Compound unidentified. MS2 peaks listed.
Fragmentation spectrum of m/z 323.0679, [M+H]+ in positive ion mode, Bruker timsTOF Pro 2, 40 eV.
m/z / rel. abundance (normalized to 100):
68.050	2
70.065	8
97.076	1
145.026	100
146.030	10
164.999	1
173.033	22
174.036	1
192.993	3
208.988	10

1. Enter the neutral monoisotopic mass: 322.0599
2. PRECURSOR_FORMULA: C12H14F3N2O3S+
3. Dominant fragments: 208.988 C7H4F3O2S+, 145.026 C7H4F3+, 70.065 C4H8N+
4. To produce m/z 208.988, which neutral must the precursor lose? C5H10N2O
5. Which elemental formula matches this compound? C12H13F3N2O3S
6. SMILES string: C=CCN(CC(N)=O)S(=O)(=O)c1cccc(C(F)(F)F)c1
7. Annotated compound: 2-[N-(prop-2-en-1-yl)-3-(trifluoromethyl)benzenesulfonamido]acetamide
